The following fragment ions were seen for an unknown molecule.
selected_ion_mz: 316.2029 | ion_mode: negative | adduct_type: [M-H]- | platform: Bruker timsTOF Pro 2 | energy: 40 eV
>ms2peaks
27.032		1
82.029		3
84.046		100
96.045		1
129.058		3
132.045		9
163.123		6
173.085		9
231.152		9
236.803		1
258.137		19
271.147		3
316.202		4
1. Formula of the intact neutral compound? C18H27N3O2
2. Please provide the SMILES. C1CCC(=O)N1C(C)CC(=O)Nc1ccc(CCN(C)C)cc1
3. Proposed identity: N-{4-[2-(dimethylamino)ethyl]phenyl}-3-(2-oxopyrrolidin-1-yl)butanamide
